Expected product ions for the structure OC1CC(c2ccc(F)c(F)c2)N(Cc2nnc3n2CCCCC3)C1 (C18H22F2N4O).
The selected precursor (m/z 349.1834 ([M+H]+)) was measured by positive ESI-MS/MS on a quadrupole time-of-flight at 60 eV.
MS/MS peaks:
-----
83.0482, 0.057 [C5H7O+]
96.0562, 0.110
115.0545, 0.021
127.0357, 1.000 [C7H5F2+]
138.1030, 0.497 [C7H12N3+]
141.0518, 0.028 [C8H7F2+]
145.0451, 0.151 [C10H6F+]
147.0606, 0.068 [C10H8F+]
151.0358, 0.046 [C9H5F2+]
152.0435, 0.048 [C9H6F2+]
153.0492, 0.032
164.0437, 0.114 [C10H6F2+]
165.0514, 0.252 [C10H7F2+]
167.0672, 0.129 [C10H9F2+]
177.0514, 0.053 [C11H7F2+]
194.0784, 0.022 [C11H10F2N+]
-----
Collision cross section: 175.4
